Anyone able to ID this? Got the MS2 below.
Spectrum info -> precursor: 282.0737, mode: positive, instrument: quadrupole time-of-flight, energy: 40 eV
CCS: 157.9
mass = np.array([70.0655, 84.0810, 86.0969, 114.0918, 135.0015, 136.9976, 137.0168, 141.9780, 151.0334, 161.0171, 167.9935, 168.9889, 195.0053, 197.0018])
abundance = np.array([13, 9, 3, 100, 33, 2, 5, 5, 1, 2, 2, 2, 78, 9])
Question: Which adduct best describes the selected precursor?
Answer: [M+H]+
Question: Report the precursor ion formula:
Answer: C12H16N3OS2+
Question: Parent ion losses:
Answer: C4H9NO (morpholine) to 195.0053
Question: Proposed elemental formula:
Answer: C12H15N3OS2
Question: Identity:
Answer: 4-(2-{thieno[3,2-d]pyrimidin-4-ylsulfanyl}ethyl)morpholine
Question: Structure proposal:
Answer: c1nc(SCCN2CCOCC2)c2sccc2n1
